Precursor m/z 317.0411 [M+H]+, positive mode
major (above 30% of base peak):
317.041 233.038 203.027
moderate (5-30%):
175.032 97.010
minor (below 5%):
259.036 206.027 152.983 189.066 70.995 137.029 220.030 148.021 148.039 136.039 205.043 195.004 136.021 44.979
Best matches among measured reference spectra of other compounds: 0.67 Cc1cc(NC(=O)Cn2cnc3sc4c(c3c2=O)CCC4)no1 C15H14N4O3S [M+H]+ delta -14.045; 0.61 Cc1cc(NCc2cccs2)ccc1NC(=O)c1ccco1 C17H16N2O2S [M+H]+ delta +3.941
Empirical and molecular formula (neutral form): C15H12N2O2S2
Peak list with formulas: 259.036 C13H11N2S2+, 233.038 C11H9N2O2S+, 203.027 C10H7N2OS+, 175.032 C9H7N2S+, 97.010 C5H5S+
Tentative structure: c1cc(Cc2csc(Nc3ccc4c(c3)OCO4)n2)cs1
MS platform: Orbitrap ID-X
Collision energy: NCE 20/45/60 merged
